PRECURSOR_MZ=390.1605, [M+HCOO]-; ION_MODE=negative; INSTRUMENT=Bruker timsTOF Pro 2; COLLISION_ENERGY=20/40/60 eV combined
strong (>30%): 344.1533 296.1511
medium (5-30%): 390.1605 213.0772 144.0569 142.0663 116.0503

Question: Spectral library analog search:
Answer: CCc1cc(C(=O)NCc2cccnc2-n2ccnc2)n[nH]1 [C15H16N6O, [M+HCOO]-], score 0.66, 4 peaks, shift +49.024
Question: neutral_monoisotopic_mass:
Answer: 345.1623
Question: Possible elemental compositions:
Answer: C17H23N5OS (-0.1 ppm), C16H25ClFN3O2 (+1.1 ppm), C14H21F2N5O3 (+3.0 ppm), C10H28N5O4PS (+6.8 ppm), C9H24FN7O4S (+8.2 ppm); 45 CHNOPSFCl formulas within 10 ppm
Question: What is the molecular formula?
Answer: C17H23N5OS
Question: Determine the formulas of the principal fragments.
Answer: 344.1533 C17H22N5OS-; 296.1511 C16H18N5O-; 213.0772 C11H9N4O-; 144.0569 C8H6N3-; 116.0503 C8H6N-
Question: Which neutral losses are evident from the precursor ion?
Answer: CH2O2 (formic acid from the adduct) to 344.1533
Question: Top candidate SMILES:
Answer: c1(-n2ccnn2)ccc(C(C)NC(=O)NCC2(SC)CCC2)cc1
